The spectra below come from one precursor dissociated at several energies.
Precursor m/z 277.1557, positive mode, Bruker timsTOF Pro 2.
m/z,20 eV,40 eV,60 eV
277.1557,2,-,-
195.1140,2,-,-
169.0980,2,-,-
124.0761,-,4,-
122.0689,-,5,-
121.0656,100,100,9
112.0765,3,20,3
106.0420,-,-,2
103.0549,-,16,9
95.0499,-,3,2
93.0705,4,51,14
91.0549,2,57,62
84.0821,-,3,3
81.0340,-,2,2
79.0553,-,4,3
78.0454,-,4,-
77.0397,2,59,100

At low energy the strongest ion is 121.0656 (C8H9O+), but at high energy 77.0397 (C6H5+) outgrows it.
{"adduct": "[M+H]+", "formula": "C15H20N2O3", "smiles": "CC1(C(=O)N2CCCc3occc3C2)CCC(=O)NC1", "name": "5-{4H,5H,6H,7H,8H-furo[3,2-c]azepine-5-carbonyl}-5-methylpiperidin-2-one"}
